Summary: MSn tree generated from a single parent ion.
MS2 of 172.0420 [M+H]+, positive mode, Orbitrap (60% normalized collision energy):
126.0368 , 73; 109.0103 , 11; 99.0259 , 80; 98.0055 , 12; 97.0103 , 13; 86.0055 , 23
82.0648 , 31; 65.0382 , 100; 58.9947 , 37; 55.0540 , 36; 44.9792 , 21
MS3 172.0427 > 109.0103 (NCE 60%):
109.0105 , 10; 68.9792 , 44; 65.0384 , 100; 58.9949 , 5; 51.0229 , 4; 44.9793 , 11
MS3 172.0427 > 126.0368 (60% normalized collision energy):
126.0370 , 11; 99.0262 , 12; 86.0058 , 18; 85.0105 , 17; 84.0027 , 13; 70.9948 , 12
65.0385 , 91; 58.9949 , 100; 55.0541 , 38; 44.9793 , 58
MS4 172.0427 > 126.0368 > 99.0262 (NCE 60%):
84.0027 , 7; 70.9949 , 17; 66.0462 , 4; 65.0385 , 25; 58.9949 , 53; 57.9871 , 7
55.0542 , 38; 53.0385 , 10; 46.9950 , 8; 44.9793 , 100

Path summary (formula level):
C7H10NO2S+ -(CH5NO2)-> C6H5S+
C7H10NO2S+ -(CH2O2)-> C6H8NS+ -(CHN)-> C5H7S+
Formula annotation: C7H9NO2S. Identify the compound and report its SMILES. CC(C)c1scnc1C(=O)O. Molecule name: 5-Isopropylthiazole-4-carboxylic acid.
